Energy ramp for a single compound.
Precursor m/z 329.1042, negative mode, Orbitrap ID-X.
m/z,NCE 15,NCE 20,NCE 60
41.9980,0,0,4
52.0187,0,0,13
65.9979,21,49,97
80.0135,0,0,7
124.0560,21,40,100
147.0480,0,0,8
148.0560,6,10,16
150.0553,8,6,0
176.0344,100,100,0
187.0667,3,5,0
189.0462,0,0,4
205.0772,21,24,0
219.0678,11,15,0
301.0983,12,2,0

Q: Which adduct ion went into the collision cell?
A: [M-H]-
Q: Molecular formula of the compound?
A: C16H15FN4O3
Q: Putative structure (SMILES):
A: Cc1c(F)cccc1NC(=O)c1cn(CC(O)c2ccco2)nn1
